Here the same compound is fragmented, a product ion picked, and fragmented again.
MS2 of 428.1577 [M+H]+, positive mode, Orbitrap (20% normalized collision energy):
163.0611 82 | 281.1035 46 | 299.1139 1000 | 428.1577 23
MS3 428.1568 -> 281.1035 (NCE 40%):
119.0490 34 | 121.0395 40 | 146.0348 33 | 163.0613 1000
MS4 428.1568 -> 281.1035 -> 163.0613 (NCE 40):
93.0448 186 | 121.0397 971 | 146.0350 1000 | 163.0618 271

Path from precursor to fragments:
C20H22N5O6+ -(C5H9NO4)-> C15H13N4O2+ -(C8H6O)-> C7H7N4O+
What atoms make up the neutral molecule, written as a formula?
C20H21N5O6
Compound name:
Pemetrexed (disodium hemipenta
SMILES:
C(=O)(O)CCC(NC(=O)c1ccc(CCC2=CN=C3NC(N)=NC(=O)C23)cc1)C(=O)O
